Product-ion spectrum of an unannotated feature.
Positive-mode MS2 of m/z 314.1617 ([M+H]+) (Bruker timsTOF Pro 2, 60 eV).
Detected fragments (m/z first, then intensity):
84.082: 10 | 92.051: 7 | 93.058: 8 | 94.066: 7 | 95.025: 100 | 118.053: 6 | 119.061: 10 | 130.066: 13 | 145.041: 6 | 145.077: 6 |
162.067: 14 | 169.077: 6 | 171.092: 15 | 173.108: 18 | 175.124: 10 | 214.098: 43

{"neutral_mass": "313.1539", "diagnostic_ions": "84.082 = tetrahydropyridinium (piperidine type)", "formula": "C16H19N5O2", "groups": "amide; aniline nitrogen; benzene ring; piperidine; pyrazole", "name": "N-[5-carbamoyl-2-(piperidin-1-yl)phenyl]-1H-pyrazole-3-carboxamide", "smiles": "NC(=O)c1ccc(N2CCCCC2)c(NC(=O)c2cc[nH]n2)c1"}
